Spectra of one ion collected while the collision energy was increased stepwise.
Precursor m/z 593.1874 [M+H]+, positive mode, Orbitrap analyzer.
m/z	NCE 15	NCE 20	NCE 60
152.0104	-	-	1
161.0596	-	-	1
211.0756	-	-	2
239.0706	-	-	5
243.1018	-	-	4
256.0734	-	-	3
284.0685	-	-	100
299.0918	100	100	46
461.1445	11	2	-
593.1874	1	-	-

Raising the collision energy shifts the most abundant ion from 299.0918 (C17H15O5+) to 284.0685 (C16H12O5+).
fragments: 461.1445 C23H25O10+, 299.0918 C17H15O5+, 284.0685 C16H12O5+
formula: C28H32O14
class: Phenylpropanoids and polyketides > Isoflavonoids > Isoflavonoid O-glycosides
smiles: COc1ccc(-c2coc3c(OC)c(OC4OC(COC5OCC(O)(CO)C5O)C(O)C(O)C4O)ccc3c2=O)cc1
